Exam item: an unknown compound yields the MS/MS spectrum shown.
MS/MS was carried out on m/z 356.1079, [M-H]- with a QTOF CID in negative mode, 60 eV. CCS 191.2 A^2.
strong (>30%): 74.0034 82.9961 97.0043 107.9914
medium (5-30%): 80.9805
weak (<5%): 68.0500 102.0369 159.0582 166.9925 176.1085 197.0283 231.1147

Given [M-H]-, one obtains M = 356.1079 + 1.0073 = 357.1152 Da.
Within 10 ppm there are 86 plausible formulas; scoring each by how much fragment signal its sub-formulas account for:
C11H19N9OS2 -0.6 ppm, 100%
C18H19N3O3S +1.3 ppm, 100%
C15H20FN3O4S -1.9 ppm, 100%
C16H24NO4PS -3.3 ppm, 100%
Fragment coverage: C18H19N3O3S equals C11H19N9OS2. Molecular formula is C18H19N3O3S (+1.3 ppm, RDBE 11).
Can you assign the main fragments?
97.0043 C3HN2O2-, loss of C15H17NOS
82.9961 C4H3S-, loss of C14H15N3O3
80.9805 C4HS-, loss of C14H17N3O3
These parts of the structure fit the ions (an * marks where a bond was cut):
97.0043 *Cn1nc(*)oc1=O
82.9961 *c1cccs1
80.9805 *c1cccs1
Structure: CCCC(NC(=O)Cn1nc(-c2cccs2)oc1=O)c1ccccc1 (C18H19N3O3S).
